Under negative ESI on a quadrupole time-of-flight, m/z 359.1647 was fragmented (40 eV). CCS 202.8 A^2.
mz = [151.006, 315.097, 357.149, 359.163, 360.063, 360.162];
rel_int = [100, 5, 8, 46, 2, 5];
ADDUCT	[M-H]-
FORMULA	C19H25ClN4O
FRAGMENTS	315.097 C16H16ClN4O-, 151.006 C7H4ClN2-
SMILES	CN1CCCC12CCN(CCC(=O)Nc1ccc(C#N)c(Cl)c1)CC2
